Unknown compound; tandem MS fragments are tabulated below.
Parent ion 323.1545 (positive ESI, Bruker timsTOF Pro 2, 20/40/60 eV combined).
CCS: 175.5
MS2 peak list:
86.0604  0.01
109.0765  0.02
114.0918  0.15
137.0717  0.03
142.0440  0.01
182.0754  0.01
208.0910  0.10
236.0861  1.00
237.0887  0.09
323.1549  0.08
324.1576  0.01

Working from [M+H]+: M = 323.1545 - 1.0073 = 322.1472 Da.
Taking C15H22N4O2S from the 39 candidates at 10 ppm (+2.7 ppm error, RDBE 7).
Product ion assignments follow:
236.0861 C11H14N3OS+, loss of morpholine (C4H9NO)
208.0910 C10H14N3S+, loss of C5H9NO2
114.0918 C6H12NO+, loss of C9H11N3OS
Cleavage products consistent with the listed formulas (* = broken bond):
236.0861 *C(=O)C(C)Sc1nnc(C2CC2)n1C1CC1
208.0910 *C(C)Sc1nnc(C2CC2)n1C1CC1
The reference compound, CC(Sc1nnc(C2CC2)n1C1CC1)C(=O)N1CCOCC1, has the formula C15H22N4O2S.
